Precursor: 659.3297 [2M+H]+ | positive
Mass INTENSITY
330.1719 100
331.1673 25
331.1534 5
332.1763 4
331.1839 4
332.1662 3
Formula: C19H23NO4
Fragments: 330.1719 C19H24NO4+
Instrument: Bruker timsTOF Pro 2
Collision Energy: 20 eV
